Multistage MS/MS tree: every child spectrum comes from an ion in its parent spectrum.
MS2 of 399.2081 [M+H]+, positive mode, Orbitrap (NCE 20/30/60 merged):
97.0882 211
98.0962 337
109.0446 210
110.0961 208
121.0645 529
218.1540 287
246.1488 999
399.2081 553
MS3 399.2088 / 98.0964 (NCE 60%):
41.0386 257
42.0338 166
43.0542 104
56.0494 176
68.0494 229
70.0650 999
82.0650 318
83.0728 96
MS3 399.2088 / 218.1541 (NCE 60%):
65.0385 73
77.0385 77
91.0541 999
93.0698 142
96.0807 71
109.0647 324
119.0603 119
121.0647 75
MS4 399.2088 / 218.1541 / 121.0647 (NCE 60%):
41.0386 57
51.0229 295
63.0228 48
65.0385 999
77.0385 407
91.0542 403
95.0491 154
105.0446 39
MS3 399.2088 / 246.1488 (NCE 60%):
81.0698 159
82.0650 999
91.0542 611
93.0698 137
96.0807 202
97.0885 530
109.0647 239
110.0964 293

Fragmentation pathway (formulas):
C23H28FN2O3+, minus C17H16FNO3 gives C6H12N+
C23H28FN2O3+, minus C9H8FNO2 gives C14H20NO+, minus C6H11N gives C8H9O+
C23H28FN2O3+, minus C8H8FNO gives C15H20NO2+
What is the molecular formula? C23H27FN2O3
Annotation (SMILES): Cc1cccc(OCC(=O)N2CCCC(C)(C(=O)NCc3cccc(F)c3)C2)c1
Identify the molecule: N-[(3-FLUOROPHENYL)METHYL]-3-METHYL-1-[2-(3-METHYLPHENOXY)ACETYL]PIPERIDINE-3-CARBOXAMIDE
